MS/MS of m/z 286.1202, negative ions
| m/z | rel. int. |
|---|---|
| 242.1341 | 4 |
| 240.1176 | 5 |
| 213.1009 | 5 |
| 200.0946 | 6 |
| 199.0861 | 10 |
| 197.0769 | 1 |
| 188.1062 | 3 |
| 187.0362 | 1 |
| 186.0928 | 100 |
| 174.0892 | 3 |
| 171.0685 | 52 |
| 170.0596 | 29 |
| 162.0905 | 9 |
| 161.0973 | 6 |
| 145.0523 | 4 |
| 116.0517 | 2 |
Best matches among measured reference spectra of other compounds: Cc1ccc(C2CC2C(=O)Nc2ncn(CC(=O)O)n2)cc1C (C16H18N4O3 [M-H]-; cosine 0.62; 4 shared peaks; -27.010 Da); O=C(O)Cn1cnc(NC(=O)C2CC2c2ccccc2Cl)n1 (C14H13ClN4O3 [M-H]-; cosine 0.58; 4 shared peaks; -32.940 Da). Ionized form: [M-H]-. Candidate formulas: C15H17N3O3 (+1.7 ppm), C9H23Cl2N5O (-1.7 ppm), C14H22ClNO3 (-4.7 ppm); 28 CHNOPSFCl formulas within 10 ppm. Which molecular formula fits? C15H17N3O3. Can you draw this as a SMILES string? CC(C)c1cccc(C(=O)Nc2cnn(CC(=O)O)c2)c1. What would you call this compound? 2-{4-[3-(propan-2-yl)benzamido]-1H-pyrazol-1-yl}acetic acid. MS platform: Bruker timsTOF Pro 2. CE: 40 eV. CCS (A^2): 169.0.
